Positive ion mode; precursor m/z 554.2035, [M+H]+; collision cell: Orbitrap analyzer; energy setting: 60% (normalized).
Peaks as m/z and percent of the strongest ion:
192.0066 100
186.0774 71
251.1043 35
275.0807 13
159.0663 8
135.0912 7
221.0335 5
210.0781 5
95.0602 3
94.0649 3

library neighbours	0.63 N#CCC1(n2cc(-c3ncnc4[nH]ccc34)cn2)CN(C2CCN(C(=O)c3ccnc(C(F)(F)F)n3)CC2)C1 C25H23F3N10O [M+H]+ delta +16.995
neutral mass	553.1962
formula	C26H23F4N9O
fragments	275.0807 C12H11F4N2O+; 221.0335 C8H5F4N2O+; 192.0066 C7H2F4NO+; 186.0774 C9H8N5+; 159.0663 C8H7N4+; 135.0912 C8H11N2+
smiles	N#CCC1(n2cc(-c3ncnc4[nH]ccc34)cn2)CN(C2CCN(C(=O)c3ccnc(C(F)(F)F)c3F)CC2)C1
name	Itacitinib
